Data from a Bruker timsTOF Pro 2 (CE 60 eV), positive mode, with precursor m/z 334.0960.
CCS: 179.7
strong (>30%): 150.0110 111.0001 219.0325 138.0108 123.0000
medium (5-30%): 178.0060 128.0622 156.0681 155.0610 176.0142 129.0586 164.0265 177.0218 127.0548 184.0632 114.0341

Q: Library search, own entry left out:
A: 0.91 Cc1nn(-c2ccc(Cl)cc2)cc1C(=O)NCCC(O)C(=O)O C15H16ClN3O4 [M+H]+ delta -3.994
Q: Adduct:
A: [M+H]+
Q: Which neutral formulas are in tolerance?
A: C16H16ClN3O3 (+2.1 ppm), C14H21ClNO4P (-2.8 ppm), C10H18ClF2N3O5 (-4.7 ppm), C17H11N5O3 (+7.6 ppm); 76 CHNOPSFCl formulas within 10 ppm
Q: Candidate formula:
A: C16H16ClN3O3
Q: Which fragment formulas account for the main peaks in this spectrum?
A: 219.0325 C11H8ClN2O+, 177.0218 C9H6ClN2+, 156.0681 C10H8N2+, 155.0610 C10H7N2+, 111.0001 C6H4Cl+
Q: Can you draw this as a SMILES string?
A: Cc1nn(-c2ccc(Cl)cc2)cc1C(=O)N(CC(=O)O)C1CC1
Q: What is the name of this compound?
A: 2-{1-[1-(4-chlorophenyl)-3-methyl-1H-pyrazol-4-yl]-N-cyclopropylformamido}acetic acid
